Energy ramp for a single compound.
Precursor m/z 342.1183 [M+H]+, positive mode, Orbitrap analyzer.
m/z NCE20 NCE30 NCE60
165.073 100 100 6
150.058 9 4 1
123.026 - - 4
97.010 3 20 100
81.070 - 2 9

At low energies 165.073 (C10H13S+) dominates the spectrum; 97.010 (C5H5S+) does so at high energies.
- What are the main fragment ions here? 165.073 C10H13S+; 97.010 C5H5S+
- What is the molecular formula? C16H23NO3S2
- Inferred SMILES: CS(=O)(=O)C1CCN(C(=O)C2(c3cccs3)CCCCC2)C1
